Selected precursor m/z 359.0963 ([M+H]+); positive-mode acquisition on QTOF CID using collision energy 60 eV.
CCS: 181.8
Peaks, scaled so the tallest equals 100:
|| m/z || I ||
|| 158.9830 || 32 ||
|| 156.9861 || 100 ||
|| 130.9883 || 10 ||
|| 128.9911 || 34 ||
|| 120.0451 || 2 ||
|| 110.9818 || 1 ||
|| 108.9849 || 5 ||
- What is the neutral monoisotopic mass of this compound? 358.0884
- Deduce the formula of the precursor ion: C19H17ClFN2O2+
- Peak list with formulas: 156.9861 C7H3ClFO+, 128.9911 C6H3ClF+
- How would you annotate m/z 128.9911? C6H3ClF+
- Identify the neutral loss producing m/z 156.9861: C12H14N2O
- Candidate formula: C19H16ClFN2O2
- Ring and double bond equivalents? 12
- Functional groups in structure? amide; benzene ring; piperidine; aryl fluoride; aryl chloride
- SMILES: O=C(c1ccc(Cl)cc1F)N1CCCCC1c1nc2ccccc2o1
